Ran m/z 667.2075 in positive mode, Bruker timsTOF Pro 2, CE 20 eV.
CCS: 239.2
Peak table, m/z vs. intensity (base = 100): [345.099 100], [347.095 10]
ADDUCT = [2M+Na]+
NEUTRAL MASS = 322.1084
FORMULA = C16H19ClN2O3
